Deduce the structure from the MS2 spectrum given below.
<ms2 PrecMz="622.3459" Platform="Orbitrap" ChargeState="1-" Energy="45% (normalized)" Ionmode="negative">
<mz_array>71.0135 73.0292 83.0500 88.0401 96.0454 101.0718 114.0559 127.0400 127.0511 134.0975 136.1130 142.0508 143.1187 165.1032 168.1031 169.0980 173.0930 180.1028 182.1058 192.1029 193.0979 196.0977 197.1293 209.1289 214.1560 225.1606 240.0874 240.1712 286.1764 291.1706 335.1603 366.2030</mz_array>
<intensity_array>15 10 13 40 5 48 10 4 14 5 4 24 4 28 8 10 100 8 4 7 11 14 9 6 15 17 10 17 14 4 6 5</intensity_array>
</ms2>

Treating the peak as [M-H]- leaves a neutral of 622.3459 + 1.0073 = 623.3532 Da.
5 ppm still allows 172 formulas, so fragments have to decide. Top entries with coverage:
C26H45F4N9O4 +0.2 ppm, 100%
C30H49N5O9 +0.2 ppm, 100%
C25H54N9O3PS2 +0.5 ppm, 100%
C31H53N5O4S2 -1.2 ppm, 100%
Candidate C30H49N5O9 preferred (+0.2 ppm, RDBE 9); candidates such as C26H45F4N9O4 achieve the same coverage only with more heteroatom kinds.
Explaining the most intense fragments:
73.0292 C3H5O2-, loss of C27H43N5O7
71.0135 C3H3O2-, loss of C27H45N5O7
Solution: Destruxin D (C30H49N5O9), SMILES CCC(C)C1NC(=O)C2CCCN2C(=O)C(CC(C)C(=O)O)OC(=O)CCNC(=O)C(C)N(C)C(=O)C(C(C)C)N(C)C1=O.
Predominant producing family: Clavicipitaceae
